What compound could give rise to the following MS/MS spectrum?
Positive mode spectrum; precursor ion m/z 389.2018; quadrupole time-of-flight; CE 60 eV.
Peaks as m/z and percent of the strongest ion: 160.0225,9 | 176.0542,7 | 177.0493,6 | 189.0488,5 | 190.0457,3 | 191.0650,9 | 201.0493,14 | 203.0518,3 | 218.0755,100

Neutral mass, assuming [M+H]+: 389.2018 - 1.0073 = 388.1945 Da.
Neutral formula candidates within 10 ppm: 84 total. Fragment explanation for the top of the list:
C20H28N4O2S +3.2 ppm, 100%
C12H24N10O5 +3.6 ppm, 100%
C19H30ClFN2O3 +4.2 ppm, 86%
C18H30FN2O4P +4.6 ppm, 86%
Fragment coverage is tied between C20H28N4O2S and C12H24N10O5; the assignment is C20H28N4O2S (+3.2 ppm, RDBE 9).
Assign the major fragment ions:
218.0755 C11H12N3S+, loss of C9H17NO2
201.0493 C11H9N2S+, loss of C9H20N2O2
191.0650 C10H11N2S+, loss of C10H18N2O2
189.0488 C10H9N2S+, loss of C10H20N2O2
Solution: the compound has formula C20H28N4O2S and SMILES Nc1nc(CN2CCOC3(CCOCC3)CC2)nc2sc3c(c12)CCCC3.
